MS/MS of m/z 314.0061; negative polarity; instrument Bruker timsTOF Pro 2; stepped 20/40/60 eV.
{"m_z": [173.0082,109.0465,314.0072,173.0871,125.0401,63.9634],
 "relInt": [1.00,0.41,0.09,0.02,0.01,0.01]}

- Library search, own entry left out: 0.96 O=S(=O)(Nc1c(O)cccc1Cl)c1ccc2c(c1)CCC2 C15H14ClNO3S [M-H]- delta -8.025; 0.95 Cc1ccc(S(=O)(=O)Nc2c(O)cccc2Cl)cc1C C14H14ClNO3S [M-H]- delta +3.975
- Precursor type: [M-H]-
- Give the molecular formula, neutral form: C13H11ClFNO3S
- Peak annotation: 173.0082 C7H6FO2S-; 109.0465 C7H6F-
- Which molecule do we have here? N-(5-chloro-2-hydroxyphenyl)-4-fluoro-3-methylbenzene-1-sulfonamide
- Molecular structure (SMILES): Cc1cc(S(=O)(=O)Nc2cc(Cl)ccc2O)ccc1F
